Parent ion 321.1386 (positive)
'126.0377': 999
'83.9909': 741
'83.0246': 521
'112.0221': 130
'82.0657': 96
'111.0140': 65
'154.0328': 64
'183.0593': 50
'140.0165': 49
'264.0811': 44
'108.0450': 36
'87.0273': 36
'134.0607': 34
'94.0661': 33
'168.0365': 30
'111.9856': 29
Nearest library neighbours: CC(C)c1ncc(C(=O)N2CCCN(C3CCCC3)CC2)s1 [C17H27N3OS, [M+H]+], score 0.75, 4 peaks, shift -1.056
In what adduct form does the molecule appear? [M+H]+
Formula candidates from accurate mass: C15H20N4O2S (+2.0 ppm), C13H22FN2O4P (+3.8 ppm), C15H17FN4O3 (+8.9 ppm); 47 CHNOPSFCl formulas within 10 ppm
Composition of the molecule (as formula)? C15H20N4O2S
What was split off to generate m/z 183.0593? C7H10N2O
Canonical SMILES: Cc1noc(C2CCN(C(=O)c3cnc(C(C)C)s3)CC2)n1
Compound: 4-(3-methyl-1,2,4-oxadiazol-5-yl)-1-[2-(propan-2-yl)-1,3-thiazole-5-carbonyl]piperidine
Which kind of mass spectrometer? Bruker timsTOF Pro 2
Collision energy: 60 eV
CCS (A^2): 182.2
